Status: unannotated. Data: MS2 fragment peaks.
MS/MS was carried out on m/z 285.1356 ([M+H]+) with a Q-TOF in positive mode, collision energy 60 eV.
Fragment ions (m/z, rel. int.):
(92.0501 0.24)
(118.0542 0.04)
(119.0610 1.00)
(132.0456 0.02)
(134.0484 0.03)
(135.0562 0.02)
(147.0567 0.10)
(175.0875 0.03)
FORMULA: C15H16N4O2
SMILES: CCn1c(=O)n(Cc2noc(C3CC3)n2)c2ccccc21
